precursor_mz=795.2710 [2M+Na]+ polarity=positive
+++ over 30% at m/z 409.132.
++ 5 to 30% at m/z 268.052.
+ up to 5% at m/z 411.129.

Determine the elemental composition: C19H22N4O3S
Contained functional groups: amide, methoxy, thioether, benzene ring, pyridine, morpholine
Which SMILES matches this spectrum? COc1ccc2c(C)cc3nnc(SC(C)C(=O)N4CCOCC4)n3c2c1
Instrument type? Bruker timsTOF Pro 2
CE: 40 eV
CCS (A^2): 274.9
